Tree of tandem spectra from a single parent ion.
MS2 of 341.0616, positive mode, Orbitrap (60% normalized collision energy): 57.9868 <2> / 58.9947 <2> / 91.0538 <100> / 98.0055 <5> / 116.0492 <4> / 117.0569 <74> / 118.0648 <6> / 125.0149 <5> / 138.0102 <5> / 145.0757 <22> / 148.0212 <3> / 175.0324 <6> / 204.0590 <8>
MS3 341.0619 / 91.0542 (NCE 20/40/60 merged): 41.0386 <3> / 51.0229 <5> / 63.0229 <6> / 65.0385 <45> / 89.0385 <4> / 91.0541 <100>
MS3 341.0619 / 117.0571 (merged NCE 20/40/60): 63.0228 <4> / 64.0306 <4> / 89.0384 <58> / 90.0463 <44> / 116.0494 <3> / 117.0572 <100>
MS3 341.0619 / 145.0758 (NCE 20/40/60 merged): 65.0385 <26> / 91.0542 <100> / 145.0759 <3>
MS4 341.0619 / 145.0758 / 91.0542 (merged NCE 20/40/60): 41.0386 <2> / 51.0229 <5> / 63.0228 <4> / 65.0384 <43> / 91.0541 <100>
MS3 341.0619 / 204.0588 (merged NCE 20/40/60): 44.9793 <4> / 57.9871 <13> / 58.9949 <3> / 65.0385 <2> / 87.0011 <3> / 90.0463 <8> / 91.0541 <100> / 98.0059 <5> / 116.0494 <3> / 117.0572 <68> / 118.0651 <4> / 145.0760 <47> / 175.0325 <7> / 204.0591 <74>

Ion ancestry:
C17H14ClN4S+, minus C10H7ClN4S gives C7H7+
C17H14ClN4S+, minus C9H7ClN3S gives C8H7N+
Question: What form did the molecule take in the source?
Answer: [M+H]+
Question: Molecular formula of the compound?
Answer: C17H13ClN4S
Question: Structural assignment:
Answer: Clc1ccc(C2=CSc3nnc(Cc4ccccc4)n3N2)cc1
